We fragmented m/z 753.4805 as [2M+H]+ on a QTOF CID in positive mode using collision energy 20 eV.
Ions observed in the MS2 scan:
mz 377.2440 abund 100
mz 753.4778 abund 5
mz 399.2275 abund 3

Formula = C21H32N2O4
Fragments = 377.2440 C21H33N2O4+
